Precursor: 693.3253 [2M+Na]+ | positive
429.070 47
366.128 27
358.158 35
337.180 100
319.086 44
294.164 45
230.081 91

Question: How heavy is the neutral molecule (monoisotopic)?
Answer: 335.1667
Question: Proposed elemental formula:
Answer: C17H25N3O2S
Question: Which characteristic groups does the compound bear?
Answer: amide
Question: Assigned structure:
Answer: CC(=O)N(C1CCC1)C1CCCN(C(=O)c2csnc2C)CC1
Question: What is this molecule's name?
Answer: N-cyclobutyl-N-[1-(3-methyl-1,2-thiazole-4-carbonyl)azepan-4-yl]acetamide
Question: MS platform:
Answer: Bruker timsTOF Pro 2
Question: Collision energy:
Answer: 40 eV
Question: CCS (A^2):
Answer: 250.2
